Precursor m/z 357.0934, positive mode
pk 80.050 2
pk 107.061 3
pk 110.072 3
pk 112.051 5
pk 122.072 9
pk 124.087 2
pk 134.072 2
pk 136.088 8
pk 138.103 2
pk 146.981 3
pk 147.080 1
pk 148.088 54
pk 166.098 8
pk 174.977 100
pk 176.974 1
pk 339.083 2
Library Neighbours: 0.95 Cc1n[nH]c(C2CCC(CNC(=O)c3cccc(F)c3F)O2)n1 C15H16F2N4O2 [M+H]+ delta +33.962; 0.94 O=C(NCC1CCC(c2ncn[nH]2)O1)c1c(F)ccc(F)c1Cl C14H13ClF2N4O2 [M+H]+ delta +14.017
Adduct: [M+H]+
Formula: C15H15ClF2N4O2
Smiles: Cc1n[nH]c(C2CCC(CNC(=O)c3ccc(F)c(Cl)c3F)O2)n1
Instrument: Bruker timsTOF Pro 2
Collision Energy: 40 eV
Ccs: 179.2
